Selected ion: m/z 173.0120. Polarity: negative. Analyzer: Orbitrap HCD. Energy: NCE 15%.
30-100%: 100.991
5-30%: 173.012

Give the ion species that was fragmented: [M-H]-. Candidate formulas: C5H7N2O3P (-0.9 ppm), C6H7ClN2O2 (-1.9 ppm). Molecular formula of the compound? C6H7ClN2O2. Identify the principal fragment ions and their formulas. 100.991 C3H2ClN2-. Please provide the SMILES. O=C(O)CCn1cc(Cl)cn1.
